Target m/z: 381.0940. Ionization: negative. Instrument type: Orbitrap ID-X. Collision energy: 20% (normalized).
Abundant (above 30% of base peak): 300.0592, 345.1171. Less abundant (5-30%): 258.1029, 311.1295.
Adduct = [M+Cl]-
Neutral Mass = 346.1252
Candidate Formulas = C10H16F2N10S (-0.6 ppm), C19H20ClFN2O (-0.6 ppm), C11H24ClFN4O3S (+1.2 ppm), C20H18N4S (-1.8 ppm), C14H29Cl2O3P (+4.2 ppm); 37 CHNOPSFCl formulas within 5 ppm
Formula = C20H18N4S
Smiles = CCNC(=S)Nc1ccc(-c2nccc3c2[nH]c2ccccc23)cc1
